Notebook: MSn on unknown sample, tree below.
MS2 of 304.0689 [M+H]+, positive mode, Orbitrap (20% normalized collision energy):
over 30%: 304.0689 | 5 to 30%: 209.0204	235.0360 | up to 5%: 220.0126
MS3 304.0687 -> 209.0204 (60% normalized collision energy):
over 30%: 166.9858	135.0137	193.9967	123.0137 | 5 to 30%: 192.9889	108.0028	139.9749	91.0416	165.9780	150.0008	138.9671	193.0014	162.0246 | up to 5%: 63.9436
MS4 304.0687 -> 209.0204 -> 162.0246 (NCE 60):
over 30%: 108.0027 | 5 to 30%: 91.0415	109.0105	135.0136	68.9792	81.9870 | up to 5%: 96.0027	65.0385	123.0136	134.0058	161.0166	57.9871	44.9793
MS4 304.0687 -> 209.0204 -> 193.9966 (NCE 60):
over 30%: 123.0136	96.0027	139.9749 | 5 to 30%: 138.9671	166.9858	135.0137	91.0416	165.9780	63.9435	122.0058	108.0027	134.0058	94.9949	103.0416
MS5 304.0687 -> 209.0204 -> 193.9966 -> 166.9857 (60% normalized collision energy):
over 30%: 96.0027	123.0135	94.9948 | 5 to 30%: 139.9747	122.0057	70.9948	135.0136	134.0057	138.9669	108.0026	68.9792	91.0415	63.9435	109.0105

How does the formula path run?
C13H14N5S2+ -(C4H5N3)-> C9H9N2S2+ -(CH3S)-> C8H6N2S+
C13H14N5S2+ -(C4H5N3)-> C9H9N2S2+ -(CH3)-> C8H6N2S2+ -(CHN)-> C7H5NS2+
{"formula": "C13H13N5S2", "smiles": "CSc1cccc2sc(N3CC(n4nccn4)C3)nc12"}
